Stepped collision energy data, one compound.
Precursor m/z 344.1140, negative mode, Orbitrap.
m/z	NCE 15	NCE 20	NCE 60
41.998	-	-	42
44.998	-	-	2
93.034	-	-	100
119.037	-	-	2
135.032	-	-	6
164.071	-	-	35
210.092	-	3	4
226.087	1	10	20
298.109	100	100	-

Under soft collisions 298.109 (C17H16NO4-) leads; under hard collisions 93.034 (C6H5O-) leads.
1. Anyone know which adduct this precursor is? [M+HCOO]-
2. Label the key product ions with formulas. 298.109 C17H16NO4-, 226.087 C14H12NO2-, 164.071 C9H10NO2-, 93.034 C6H5O-, 41.998 CNO-
3. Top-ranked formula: C17H17NO4
4. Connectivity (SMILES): C(C)Oc1ccc(C(=O)NCc2cccc(C(=O)O)c2)cc1
